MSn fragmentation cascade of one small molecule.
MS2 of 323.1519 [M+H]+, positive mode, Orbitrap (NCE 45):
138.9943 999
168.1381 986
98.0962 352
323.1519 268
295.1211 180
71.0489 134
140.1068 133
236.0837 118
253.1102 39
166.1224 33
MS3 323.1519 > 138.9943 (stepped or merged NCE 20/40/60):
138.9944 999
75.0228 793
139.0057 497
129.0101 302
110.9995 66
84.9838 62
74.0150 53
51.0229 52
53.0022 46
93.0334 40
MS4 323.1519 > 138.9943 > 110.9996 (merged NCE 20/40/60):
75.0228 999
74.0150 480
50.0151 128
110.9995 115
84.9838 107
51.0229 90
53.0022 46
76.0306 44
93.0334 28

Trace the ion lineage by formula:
C17H24ClN2O2+ -(C10H20N2O)-> C7H4ClO+ -(CO)-> C6H4Cl+
Proposed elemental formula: C17H23ClN2O2
Suggested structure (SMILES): O=C(NCC1CCN(C2CCOC2)CC1)c1ccccc1Cl
